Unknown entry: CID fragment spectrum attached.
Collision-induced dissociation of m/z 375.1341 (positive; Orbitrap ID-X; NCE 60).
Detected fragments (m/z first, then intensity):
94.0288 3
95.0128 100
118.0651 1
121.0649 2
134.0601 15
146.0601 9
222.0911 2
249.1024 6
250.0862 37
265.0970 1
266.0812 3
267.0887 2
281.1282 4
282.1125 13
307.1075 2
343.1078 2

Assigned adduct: [M+H]+. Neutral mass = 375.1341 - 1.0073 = 374.1268 Da.
Formula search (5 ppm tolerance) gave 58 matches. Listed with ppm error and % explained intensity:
C13H20FN6O4P +0.1 ppm, 100%
C22H18N2O4 +0.4 ppm, 100%
C12H16F2N8O4 +1.5 ppm, 100%
C14H22N4O6S +2.2 ppm, 100%
Rather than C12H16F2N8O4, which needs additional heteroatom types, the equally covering C22H18N2O4 is selected (+0.4 ppm, RDBE 15).
Given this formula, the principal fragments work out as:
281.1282 C17H17N2O2+, loss of C5H2O2
250.0862 C16H12NO2+, loss of C6H7NO2
249.1024 C16H13N2O+, loss of C6H6O3
95.0128 C5H3O2+, loss of C17H16N2O2
The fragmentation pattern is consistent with COc1ccccc1-c1c(NC(=O)c2ccco2)n(C)c2ccccc2c1=O, formula C22H18N2O4.
